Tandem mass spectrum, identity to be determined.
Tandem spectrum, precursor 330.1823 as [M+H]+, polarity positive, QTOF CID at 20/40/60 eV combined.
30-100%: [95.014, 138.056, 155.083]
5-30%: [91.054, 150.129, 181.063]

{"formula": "C18H23N3O3", "smiles": "CC(CCc1ccccc1)NC(=O)NCCNC(=O)c1ccco1"}
